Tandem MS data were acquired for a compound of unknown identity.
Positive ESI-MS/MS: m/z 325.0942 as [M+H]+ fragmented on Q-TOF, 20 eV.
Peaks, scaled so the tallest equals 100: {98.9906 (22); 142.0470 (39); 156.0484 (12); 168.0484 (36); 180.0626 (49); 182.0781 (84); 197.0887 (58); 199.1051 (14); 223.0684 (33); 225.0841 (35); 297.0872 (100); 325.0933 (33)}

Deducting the [M+H]+ adduct from the precursor gives 325.0942 - 1.0073 = 324.0869 Da.
Formula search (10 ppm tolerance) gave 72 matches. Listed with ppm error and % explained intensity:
C11H15F3N4O2S +0.4 ppm, 93%
C6H16ClF3N8S +3.1 ppm, 85%
C14H14F2N4OS +4.0 ppm, 100%
Highest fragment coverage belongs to C14H14F2N4OS, which deviates by +4.0 ppm and has RDBE 9.
What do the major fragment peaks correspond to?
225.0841 C11H11F2N2O+, loss of C3H4N2S
223.0684 C11H9F2N2O+, loss of C3H6N2S
199.1051 C10H13F2N2+, loss of C4H2N2OS
197.0887 C10H11F2N2+, loss of C4H4N2OS
182.0781 C10H10F2N+, loss of C4H5N3OS
180.0626 C10H8F2N+, loss of C4H7N3OS
142.0470 C7H6F2N+, loss of C7H9N3OS
Bond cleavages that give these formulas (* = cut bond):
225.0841 *C(=O)NC1CCN(c2ccc(F)cc2F)C1
223.0684 *C(=O)NC1CCN(c2ccc(F)cc2F)C1
199.1051 *NC1CCN(c2ccc(F)cc2F)C1
197.0887 *NC1CCN(c2ccc(F)cc2F)C1
The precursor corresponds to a C14H14F2N4OS species with structure Cc1nnsc1C(=O)NC1CCN(c2ccc(F)cc2F)C1.
